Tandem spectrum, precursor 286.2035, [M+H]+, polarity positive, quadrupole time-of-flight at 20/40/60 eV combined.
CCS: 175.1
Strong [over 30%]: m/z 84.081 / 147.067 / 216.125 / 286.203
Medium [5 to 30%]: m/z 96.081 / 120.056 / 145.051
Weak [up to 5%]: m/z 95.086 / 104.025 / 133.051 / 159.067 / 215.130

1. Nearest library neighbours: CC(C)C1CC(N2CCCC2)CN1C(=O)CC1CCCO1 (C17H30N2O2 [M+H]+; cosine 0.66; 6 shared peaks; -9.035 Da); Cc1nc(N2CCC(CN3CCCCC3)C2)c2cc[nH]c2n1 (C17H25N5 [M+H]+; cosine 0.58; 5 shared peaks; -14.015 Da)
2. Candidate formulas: C16H23N5 (+3.1 ppm), C15H28ClN3 (-3.3 ppm), C10H25F2N5O2 (-4.9 ppm), C15H27NO4 (+7.8 ppm), C13H27N5S (-8.7 ppm); 6 CHNOPSFCl formulas within 10 ppm
3. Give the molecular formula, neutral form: C16H23N5
4. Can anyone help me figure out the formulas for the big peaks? 216.125 C11H14N5+, 147.067 C7H7N4+, 145.051 C7H5N4+, 96.081 C6H10N+, 84.081 C5H10N+
5. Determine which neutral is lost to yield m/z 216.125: C5H10
6. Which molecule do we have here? 5-[5'-(propan-2-yl)-[1,3'-bipyrrolidin]-1'-yl]pyrazine-2-carbonitrile
7. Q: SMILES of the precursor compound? CC(C)C1CC(N2CCCC2)CN1c1cnc(C#N)cn1
